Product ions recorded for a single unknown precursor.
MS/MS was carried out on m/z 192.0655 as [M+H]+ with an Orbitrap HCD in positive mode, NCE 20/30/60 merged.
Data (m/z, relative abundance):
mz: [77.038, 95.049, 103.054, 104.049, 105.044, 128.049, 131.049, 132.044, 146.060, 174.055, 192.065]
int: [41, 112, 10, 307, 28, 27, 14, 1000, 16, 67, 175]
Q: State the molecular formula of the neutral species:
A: C10H9NO3
Q: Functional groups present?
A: carboxylic acid, lactam, benzene ring
Q: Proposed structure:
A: O=C(O)CC1NC(=O)c2ccccc21
